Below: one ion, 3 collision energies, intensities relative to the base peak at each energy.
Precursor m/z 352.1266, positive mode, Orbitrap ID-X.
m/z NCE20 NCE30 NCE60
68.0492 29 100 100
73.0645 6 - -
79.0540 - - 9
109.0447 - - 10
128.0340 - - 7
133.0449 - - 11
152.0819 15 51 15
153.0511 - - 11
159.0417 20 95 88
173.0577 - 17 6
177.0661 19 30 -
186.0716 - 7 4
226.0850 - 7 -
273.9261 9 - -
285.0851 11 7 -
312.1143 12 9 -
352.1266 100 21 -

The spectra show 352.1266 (C17H17F3N3O2+) as the strongest signal at low energy, with 68.0492 (C4H6N+) taking its place at high energy.
1. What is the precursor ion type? [M+H]+
2. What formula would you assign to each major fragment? 312.1143 C17H15FN3O2+; 285.0851 C13H12F3N2O2+; 177.0661 C9H9N2O2+; 159.0417 C8H6F3+; 109.0447 C7H6F+; 68.0492 C4H6N+
3. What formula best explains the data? C17H16F3N3O2
4. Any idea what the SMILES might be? C1(c2ocnc2C(=O)NCc2cccc(C(F)(F)F)c2)C2CNC1C2
